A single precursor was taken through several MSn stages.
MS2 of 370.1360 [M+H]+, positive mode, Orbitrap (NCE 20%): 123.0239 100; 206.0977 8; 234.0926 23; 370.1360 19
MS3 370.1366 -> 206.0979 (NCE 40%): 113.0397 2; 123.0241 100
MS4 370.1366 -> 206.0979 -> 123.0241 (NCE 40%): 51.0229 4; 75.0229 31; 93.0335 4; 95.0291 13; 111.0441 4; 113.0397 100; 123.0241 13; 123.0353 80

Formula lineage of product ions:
C20H18F2N3O2+ -(C8H5FN2O)-> C12H13FNO+ -(C5H9N)-> C7H4FO+
FORMULA	C20H17F2N3O2
NAME	(R)-ADX-47273
SMILES	O=C(c1ccc(F)cc1)N1CCCC(c2nc(-c3ccc(F)cc3)no2)C1
